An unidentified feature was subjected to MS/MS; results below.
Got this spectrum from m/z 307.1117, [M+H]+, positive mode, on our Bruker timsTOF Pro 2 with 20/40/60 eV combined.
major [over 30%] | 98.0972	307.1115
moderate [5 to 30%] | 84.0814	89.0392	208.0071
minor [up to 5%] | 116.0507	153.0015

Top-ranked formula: C15H18N2O3S. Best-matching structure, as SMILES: CC1CCN(S(=O)(=O)c2ccccc2-c2ccno2)CC1.
